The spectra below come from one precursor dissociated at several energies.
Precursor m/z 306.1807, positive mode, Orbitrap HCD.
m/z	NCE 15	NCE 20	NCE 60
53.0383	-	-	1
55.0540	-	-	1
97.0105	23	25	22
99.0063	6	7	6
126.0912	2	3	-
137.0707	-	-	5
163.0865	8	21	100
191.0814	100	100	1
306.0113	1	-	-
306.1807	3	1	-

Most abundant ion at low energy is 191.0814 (C10H11N2O2+); at high energy it is 163.0865 (C9H11N2O+).
Question: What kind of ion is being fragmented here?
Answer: [M+H]+
Question: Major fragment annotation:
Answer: 191.0814 C10H11N2O2+, 163.0865 C9H11N2O+
Question: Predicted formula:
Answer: C16H23N3O3
Question: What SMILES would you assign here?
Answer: C1COCCC1CNC(=O)C(C)n1nc2c(cc1=O)CCC2
